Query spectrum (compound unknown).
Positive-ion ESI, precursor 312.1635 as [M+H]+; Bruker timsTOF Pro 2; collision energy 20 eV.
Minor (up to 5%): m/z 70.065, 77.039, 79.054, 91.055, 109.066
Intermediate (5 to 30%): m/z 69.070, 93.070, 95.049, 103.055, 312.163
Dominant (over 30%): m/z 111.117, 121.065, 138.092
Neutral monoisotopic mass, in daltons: 311.1555
Precursor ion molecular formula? C16H26NO3S+
Fragment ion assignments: 138.092 C8H12NO+; 121.065 C8H9O+; 111.117 C8H15+; 103.055 C8H7+; 69.070 C5H9+
What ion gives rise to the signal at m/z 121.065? C8H9O+
Assign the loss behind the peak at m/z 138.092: C8H14O2S
What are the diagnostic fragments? 70.065 = pyrrolinium (proline/pyrrolidine immonium)
Which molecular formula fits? C16H25NO3S
In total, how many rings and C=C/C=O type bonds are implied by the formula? 5
Groups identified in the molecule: sulfonamide; pyrrolidine; furan
In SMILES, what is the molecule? C1CCCCC1(C)CS(=O)(=O)N1CCCC1c1ccco1
Compound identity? 2-(furan-2-yl)-1-[(1-methylcyclohexyl)methanesulfonyl]pyrrolidine
